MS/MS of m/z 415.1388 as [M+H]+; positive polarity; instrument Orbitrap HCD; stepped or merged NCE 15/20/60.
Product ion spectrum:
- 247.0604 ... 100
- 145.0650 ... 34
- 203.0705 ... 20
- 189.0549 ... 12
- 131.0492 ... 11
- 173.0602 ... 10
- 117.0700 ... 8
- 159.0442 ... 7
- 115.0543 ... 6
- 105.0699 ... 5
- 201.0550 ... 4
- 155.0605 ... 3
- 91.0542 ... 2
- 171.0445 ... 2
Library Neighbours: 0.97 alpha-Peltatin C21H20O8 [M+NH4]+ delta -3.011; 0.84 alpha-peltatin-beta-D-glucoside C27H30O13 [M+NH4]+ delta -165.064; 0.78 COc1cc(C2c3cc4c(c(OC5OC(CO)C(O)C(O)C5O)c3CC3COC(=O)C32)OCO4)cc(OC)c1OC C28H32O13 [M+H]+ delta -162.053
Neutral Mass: 414.1315
Candidate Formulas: C22H22O8 (+0.1 ppm), C12H19F4N8O2P (+2.5 ppm), C15H28ClFN4O2S2 (-2.7 ppm); 101 CHNOPSFCl formulas within 5 ppm
Formula: C22H22O8
Fragments: 247.0604 C13H11O5+; 203.0705 C12H11O3+; 189.0549 C11H9O3+; 173.0602 C11H9O2+; 159.0442 C10H7O2+; 145.0650 C10H9O+; 131.0492 C9H7O+; 115.0543 C9H7+
Class: Lignan lactones
Np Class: Shikimates and Phenylpropanoids; Lignans; Arylnaphthalene and aryltetralin lignans
Name: beta-Peltatin
Smiles: c12cc3c(c(O)c1CC1COC(=O)C1C2c1cc(OC)c(OC)c(OC)c1)OCO3
